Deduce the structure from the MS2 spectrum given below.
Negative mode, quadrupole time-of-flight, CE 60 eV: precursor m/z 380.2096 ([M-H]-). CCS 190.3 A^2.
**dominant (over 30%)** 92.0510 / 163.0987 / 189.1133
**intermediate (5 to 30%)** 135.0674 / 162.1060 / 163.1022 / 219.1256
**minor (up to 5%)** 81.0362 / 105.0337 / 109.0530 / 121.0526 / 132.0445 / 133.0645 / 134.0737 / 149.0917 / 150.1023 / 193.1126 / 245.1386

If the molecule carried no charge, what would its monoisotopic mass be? 381.2165
Note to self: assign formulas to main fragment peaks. 219.1256 C11H15N4O-, 189.1133 C10H13N4-, 163.1022 C10H13NO-, 163.0987 C8H11N4-, 92.0510 C6H6N-
What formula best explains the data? C21H27N5O2
Compound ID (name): 1-{6-[2-(hydroxymethyl)pyrrolidin-1-yl]pyrimidin-4-yl}-N-phenylpiperidine-3-carboxamide
SMILES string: O=C(Nc1ccccc1)C1CCCN(c2cc(N3CCCC3CO)ncn2)C1
